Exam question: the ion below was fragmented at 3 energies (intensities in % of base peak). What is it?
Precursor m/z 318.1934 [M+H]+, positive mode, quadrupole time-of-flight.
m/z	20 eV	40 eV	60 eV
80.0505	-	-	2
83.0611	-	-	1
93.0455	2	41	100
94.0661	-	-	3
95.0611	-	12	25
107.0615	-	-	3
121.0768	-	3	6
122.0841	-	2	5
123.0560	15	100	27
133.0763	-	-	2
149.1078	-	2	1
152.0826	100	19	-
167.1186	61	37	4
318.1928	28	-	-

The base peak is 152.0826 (C7H10N3O+) when the collision energy is low and 93.0455 (C5H5N2+) when it is high.
{"fragments": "167.1186 C9H15N2O+, 152.0826 C7H10N3O+, 123.0560 C6H7N2O+, 95.0611 C5H7N2+, 93.0455 C5H5N2+", "formula": "C16H23N5O2", "smiles": "COc1nccnc1CNCC1CCCOC1c1ccnn1C"}
